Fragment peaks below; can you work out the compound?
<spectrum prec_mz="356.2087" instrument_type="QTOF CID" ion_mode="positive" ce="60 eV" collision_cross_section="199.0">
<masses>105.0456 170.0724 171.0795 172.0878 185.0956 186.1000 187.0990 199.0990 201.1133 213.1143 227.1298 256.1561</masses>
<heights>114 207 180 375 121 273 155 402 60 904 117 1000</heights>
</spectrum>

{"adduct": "[M+H]+", "precursor_ion": "C19H26N5O2+", "fragments": "256.1561 C14H18N5+; 213.1143 C12H13N4+; 199.0990 C11H11N4+; 172.0878 C10H10N3+; 170.0724 C10H8N3+", "neutral_losses": "C5H8O2 (C5H8O2 (Boc group as isobutene + CO2)) to 256.1561", "formula": "C19H25N5O2", "rdbe": "10", "smiles": "Cc1cc(N2CCN(C(=O)OC(C)(C)C)CC2)nc(-c2ccncc2)n1"}
